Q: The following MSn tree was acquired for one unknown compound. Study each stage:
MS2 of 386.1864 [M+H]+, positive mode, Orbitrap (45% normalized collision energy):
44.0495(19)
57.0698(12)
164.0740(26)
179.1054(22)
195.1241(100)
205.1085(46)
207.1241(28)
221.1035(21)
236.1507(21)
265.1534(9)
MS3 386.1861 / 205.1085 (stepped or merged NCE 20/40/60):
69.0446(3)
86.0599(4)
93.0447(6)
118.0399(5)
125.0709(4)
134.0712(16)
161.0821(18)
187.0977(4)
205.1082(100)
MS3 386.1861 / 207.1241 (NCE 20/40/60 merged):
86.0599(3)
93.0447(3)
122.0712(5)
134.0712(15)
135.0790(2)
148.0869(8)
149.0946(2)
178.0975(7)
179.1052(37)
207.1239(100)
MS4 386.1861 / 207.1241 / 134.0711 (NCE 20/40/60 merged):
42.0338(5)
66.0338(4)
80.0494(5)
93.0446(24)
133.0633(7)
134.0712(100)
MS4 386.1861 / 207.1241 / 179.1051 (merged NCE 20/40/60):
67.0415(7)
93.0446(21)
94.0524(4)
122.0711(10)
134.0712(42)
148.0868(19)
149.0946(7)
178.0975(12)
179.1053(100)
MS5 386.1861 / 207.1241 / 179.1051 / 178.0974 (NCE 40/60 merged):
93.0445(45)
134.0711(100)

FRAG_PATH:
C16H28N5O4S+, minus C6H15NO3S gives C10H13N4O+
C16H28N5O4S+, minus C6H13NO3S gives C10H15N4O+, minus C3H7NO gives C7H8N3+
C16H28N5O4S+, minus C6H13NO3S gives C10H15N4O+, minus CH2N gives C9H13N3O+, minus H gives C9H12N3O+
- Suggest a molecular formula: C16H27N5O4S
- Inferred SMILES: CCCCS(=O)(=O)N(C)CC(=O)NCc1nccc(N2CCOCC2)n1
